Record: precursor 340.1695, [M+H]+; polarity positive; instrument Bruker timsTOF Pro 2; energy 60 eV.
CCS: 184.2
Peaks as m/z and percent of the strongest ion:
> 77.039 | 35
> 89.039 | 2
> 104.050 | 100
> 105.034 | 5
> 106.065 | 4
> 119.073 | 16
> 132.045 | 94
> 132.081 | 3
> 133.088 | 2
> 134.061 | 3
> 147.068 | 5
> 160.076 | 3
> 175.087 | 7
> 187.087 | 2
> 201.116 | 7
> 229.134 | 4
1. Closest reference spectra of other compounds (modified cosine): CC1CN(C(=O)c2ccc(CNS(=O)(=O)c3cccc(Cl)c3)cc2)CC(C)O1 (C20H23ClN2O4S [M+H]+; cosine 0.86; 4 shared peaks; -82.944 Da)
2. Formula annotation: C16H25N3O3S
3. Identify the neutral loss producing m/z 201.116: C3H11N2O2S
4. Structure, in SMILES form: CCS(=O)(=O)NCc1ccc(C(=O)N2CCNC(C)(C)C2)cc1
